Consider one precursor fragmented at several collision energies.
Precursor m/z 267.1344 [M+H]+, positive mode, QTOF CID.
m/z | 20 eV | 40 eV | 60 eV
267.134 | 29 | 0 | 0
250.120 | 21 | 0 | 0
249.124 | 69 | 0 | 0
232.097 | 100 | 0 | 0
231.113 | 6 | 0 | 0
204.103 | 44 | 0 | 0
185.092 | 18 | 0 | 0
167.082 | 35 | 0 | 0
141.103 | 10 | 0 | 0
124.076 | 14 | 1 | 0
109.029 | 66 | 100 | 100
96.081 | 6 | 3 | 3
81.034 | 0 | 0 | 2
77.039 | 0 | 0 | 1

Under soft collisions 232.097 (C13H14NO3+) leads; under hard collisions 109.029 (C6H5O2+) leads.
What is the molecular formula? C13H18N2O4
What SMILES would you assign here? Cc1ccc(C(=O)N2CCCC(O)(CC(N)=O)C2)o1
